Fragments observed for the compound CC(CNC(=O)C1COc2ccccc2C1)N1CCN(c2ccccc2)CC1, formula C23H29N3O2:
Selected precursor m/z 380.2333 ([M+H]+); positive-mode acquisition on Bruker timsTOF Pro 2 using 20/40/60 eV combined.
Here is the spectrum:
77.0386 3 C6H5+
105.0701 36 C8H9+
107.0493 3 C7H7O+
112.0758 12 C6H10NO+
133.0651 58 C9H9O+
163.1231 6 C10H15N2+
218.1180 66 C13H16NO2+
380.2341 100 C23H30N3O2+
